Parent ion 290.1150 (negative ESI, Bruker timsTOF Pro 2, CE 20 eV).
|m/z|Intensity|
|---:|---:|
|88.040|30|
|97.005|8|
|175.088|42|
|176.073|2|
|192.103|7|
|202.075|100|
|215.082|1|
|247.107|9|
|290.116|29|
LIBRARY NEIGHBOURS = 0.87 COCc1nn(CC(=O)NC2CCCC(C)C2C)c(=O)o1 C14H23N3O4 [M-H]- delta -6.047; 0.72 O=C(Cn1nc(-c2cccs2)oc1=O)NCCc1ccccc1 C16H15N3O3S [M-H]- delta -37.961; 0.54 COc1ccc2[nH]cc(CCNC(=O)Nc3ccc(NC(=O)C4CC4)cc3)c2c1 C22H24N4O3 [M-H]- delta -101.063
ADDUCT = [M-H]-
NEUTRAL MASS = 291.1219
CANDIDATE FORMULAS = C14H17N3O4 (+1.3 ppm), C7H14F5N7 (-2.8 ppm), C14H17F4NO (-8.1 ppm); 24 CHNOPSFCl formulas within 10 ppm
FORMULA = C14H17N3O4
SMILES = COCc1nn(CC(=O)NCc2ccccc2C)c(=O)o1
